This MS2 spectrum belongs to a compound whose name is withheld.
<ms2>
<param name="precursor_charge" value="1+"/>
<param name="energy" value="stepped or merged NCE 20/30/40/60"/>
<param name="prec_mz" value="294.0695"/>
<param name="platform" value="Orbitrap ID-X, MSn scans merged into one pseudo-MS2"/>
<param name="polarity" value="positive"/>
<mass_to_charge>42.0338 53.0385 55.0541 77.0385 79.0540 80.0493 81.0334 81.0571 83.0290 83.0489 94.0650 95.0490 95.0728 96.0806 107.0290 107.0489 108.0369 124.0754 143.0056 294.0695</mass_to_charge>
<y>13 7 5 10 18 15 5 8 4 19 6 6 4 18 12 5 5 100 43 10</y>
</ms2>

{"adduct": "[M+H-H2O]+", "formula": "C15H15ClFNO3", "smiles": "o1cccc1C(C)(O)CNC(=O)Cc1c(F)cccc1Cl"}
